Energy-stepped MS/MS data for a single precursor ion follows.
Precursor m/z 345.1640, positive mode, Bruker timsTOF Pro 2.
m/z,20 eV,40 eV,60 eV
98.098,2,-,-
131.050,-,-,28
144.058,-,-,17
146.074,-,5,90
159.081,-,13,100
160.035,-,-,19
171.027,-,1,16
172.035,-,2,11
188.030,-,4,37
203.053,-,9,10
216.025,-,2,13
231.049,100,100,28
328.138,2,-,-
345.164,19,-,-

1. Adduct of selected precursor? [M+H]+
2. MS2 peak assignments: 231.049 C13H11O2S+, 216.025 C12H8O2S+, 203.053 C12H11OS+, 188.030 C11H8OS+, 172.035 C11H8S+, 171.027 C11H7S+, 160.035 C10H8S+
3. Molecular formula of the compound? C19H24N2O2S
4. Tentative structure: C1C(N)CCN(C(=O)c2cc(-c3ccc(OC)cc3)c(C)s2)C1C
